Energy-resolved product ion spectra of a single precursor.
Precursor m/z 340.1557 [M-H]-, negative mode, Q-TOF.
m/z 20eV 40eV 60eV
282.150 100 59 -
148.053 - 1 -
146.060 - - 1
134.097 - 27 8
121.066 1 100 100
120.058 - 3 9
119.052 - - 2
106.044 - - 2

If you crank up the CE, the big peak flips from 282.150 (C18H20NO2-) to 121.066 (C8H9O-).
- Which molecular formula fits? C20H23NO4
- Output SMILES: c1c(C(=O)Nc2ccccc2C(C)C)cc(C)c(OCC(=O)O)c1C
